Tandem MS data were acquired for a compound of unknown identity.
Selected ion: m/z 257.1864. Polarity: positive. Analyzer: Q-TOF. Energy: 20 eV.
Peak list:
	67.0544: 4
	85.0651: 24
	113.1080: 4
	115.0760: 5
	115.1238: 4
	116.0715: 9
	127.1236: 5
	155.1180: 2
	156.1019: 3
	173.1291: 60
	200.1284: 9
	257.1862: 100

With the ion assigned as [M+H]+, the free molecule has mass 257.1864 - 1.0073 = 256.1791.
3 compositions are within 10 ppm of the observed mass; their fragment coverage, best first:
C13H24N2O3 +1.7 ppm, 100%
C11H21FN6 -8.0 ppm, 14%
C13H24F4 -8.9 ppm, 0%
Result: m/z 173.1291 explained (C8H17N2O2+, C13H24N2O3); not explained (C11H21FN6).
Final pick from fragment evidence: C13H24N2O3, at +1.7 ppm, RDBE 3.
Top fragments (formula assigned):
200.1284 C10H18NO3+, loss of C3H7N
173.1291 C8H17N2O2+, loss of C5H8O
127.1236 C7H15N2+, loss of C6H10O3
116.0715 C5H10NO2+, loss of C8H15NO
115.0760 C6H11O2+, loss of C7H14N2O
113.1080 C6H13N2+, loss of C7H12O3
85.0651 C5H9O+, loss of C8H16N2O2
Substructures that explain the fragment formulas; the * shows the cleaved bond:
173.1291 *OCC(=O)N1CC(C)NC(C)C1
115.0760 *COCC1CCCO1
113.1080 *N1CC(C)NC(C)C1
85.0651 *CC1CCCO1
Name: 1-(3,5-dimethylpiperazin-1-yl)-2-[(oxolan-2-yl)methoxy]ethan-1-one; Formula: C13H24N2O3; SMILES: CC1CN(C(=O)COCC2CCCO2)CC(C)N1
